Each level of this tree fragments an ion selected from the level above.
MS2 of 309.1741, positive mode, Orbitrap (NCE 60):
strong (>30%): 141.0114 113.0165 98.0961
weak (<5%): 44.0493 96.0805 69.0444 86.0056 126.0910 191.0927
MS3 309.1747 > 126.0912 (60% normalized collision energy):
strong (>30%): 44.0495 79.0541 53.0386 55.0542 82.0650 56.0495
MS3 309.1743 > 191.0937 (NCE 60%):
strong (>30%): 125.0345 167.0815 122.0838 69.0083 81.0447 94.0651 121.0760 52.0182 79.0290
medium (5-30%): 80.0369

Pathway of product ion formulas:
C15H25N4OS+ -(C8H13N3S)-> C7H12NO+
- Name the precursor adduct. [M+H]+
- Suggest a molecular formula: C15H24N4OS
- Inferred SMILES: CNc1ncc(C(=O)N2CCCC(N3CCCC3)CC2)s1
